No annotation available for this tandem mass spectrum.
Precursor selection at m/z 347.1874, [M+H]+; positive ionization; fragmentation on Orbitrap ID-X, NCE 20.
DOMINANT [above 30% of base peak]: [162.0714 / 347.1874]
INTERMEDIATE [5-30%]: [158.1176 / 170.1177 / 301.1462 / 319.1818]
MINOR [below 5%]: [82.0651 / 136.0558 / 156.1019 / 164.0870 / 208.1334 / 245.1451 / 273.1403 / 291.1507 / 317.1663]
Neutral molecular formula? C18H23FN4O2
Suggested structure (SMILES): c1cc(-n2nnc(CN3CCC(C(=O)OCC)CC3)c2C)ccc1F
Compound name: ETHYL 1-{[1-(4-FLUOROPHENYL)-5-METHYL-1H-1,2,3-TRIAZOL-4-YL]METHYL}PIPERIDINE-4-CARBOXYLATE
